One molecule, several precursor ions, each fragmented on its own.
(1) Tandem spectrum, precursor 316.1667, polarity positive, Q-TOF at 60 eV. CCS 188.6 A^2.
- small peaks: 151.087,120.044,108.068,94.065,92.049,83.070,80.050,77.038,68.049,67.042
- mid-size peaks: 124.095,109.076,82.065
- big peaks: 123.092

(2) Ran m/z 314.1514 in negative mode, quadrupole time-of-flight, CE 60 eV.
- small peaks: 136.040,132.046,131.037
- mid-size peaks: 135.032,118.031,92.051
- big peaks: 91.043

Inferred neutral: 315.1594 from 316.1667 as [M+H]+, 315.1587 from 314.1514 as [M-H]-
1. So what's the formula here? C17H21N3O3
2. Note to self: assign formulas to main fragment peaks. from the [M+H]+ precursor, 123.092 C7H11N2+, 109.076 C6H9N2+, 94.065 C6H8N+
3. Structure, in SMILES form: CCOC(=O)c1ccc(NC(=O)Cc2c(C)nn(C)c2C)cc1
4. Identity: ethyl 4-[2-(1,3,5-trimethyl-1H-pyrazol-4-yl)acetamido]benzoate
